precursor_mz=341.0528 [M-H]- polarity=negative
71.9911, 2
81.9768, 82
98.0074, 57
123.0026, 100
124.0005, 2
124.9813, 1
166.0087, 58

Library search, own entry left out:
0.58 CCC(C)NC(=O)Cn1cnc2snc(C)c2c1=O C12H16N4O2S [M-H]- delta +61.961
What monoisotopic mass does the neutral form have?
342.0609
Formula:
C16H14N4OS2
Assign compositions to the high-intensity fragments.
166.0087 C6H4N3OS-; 123.0026 C5H3N2S-; 81.9768 C3NS-
Proposed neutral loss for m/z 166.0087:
C10H9NS
double_bond_equivalents:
12
What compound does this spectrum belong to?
3-methyl-N-[5-(1-phenylcyclopropyl)-1,3,4-thiadiazol-2-yl]-1,2-thiazole-4-carboxamide
Resolved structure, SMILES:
Cc1nscc1C(=O)Nc1nnc(C2(c3ccccc3)CC2)s1
Instrument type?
Bruker timsTOF Pro 2
Which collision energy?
60 eV
CCS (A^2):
186.4
